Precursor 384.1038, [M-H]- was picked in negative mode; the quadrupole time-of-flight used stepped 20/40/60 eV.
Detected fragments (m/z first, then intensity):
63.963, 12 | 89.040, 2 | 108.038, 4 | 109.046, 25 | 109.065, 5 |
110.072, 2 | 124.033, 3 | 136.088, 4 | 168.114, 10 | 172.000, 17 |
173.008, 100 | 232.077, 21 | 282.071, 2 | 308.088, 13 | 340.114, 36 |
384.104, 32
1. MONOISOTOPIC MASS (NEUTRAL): 385.1108
2. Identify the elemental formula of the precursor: C16H19FN3O5S-
3. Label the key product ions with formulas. 340.114 C15H19FN3O3S-, 308.088 C14H15FN3O2S-, 173.008 C7H6FO2S-, 109.046 C7H6F-, 63.963 O2S-
4. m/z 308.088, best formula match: C14H15FN3O2S-
5. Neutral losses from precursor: CO2 (carbon dioxide) to 340.114
6. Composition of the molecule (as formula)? C16H20FN3O5S
7. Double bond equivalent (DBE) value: 8
8. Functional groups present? carboxylic acid; methoxy; sulfonamide; benzene ring; pyrazole; aryl fluoride
9. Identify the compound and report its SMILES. COCCn1nc(C)c(NS(=O)(=O)c2cc(F)c(C)c(C(=O)O)c2)c1C
